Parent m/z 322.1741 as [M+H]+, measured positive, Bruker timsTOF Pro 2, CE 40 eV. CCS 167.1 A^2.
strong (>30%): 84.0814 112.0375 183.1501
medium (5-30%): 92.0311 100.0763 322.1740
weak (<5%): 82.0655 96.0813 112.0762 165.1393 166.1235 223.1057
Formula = C14H22F3N3O2
Smiles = O=C(CNCC(F)(F)F)N1CCCC(N2CCCCC2=O)C1
Name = 1'-{2-[(2,2,2-trifluoroethyl)amino]acetyl}-[1,3'-bipiperidin]-2-one
